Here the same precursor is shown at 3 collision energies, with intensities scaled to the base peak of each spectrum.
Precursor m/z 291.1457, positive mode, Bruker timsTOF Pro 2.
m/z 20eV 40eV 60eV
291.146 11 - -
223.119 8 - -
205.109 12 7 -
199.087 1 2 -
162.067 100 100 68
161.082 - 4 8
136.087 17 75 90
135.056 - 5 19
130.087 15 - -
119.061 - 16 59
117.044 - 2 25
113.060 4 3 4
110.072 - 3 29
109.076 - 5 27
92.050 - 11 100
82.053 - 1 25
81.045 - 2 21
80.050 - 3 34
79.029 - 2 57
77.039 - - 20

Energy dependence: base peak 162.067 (C8H8N3O+) at low CE -> 92.050 (C6H6N+) at high CE.
adduct	[M+H]+
fragments	205.109 C10H13N4O+; 162.067 C8H8N3O+; 136.087 C7H10N3+; 135.056 C7H7N2O+; 130.087 C6H12NO2+; 119.061 C7H7N2+; 117.044 C7H5N2+; 92.050 C6H6N+
formula	C14H18N4O3
smiles	C(CNC(=O)Nc1ccc(C2CC2)nn1)OC(=O)C1CC1
name	2-{[(6-cyclopropylpyridazin-3-yl)carbamoyl]amino}ethyl cyclopropanecarboxylate
